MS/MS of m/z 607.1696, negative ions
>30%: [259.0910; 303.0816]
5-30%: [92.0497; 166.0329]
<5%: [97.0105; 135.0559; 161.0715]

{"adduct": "[2M-H]-", "formula": "C15H16N2O3S", "fragments": "259.0910 C14H15N2OS-; 166.0329 C8H8NOS-; 161.0715 C9H9N2O-; 92.0497 C6H6N-", "groups": "carboxylic acid; amide; pyridine; thiophene", "smiles": "Cc1ncc(C(=O)O)cc1C(=O)NC(C)Cc1ccsc1", "instrument": "Bruker timsTOF Pro 2", "collision_energy": "stepped 20/40/60 eV", "ccs": "252.0"}
